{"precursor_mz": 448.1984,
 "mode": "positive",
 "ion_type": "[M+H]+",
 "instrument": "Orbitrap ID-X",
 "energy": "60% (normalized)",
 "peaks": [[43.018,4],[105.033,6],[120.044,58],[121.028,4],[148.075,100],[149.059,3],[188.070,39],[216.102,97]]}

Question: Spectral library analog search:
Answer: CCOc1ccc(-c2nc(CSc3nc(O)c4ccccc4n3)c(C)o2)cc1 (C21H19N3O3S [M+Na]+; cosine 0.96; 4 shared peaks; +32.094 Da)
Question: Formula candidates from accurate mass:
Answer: C24H25N5O4 (+1.0 ppm), C17H22F5N9 (-1.6 ppm), C14H31F2N7O3S2 (+3.0 ppm), C25H26FN5S (+4.1 ppm), C18H36Cl2FN3O2S (+4.9 ppm); 78 CHNOPSFCl formulas within 5 ppm
Question: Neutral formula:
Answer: C24H25N5O4
Question: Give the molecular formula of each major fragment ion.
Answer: 216.102 C13H14NO2+; 148.075 C9H10NO+; 120.044 C7H6NO+
Question: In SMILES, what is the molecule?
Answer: c1cc(OCC)ccc1-c1nc(Cn2nnc(C(=O)Nc3ccccc3OC)c2C)c(C)o1
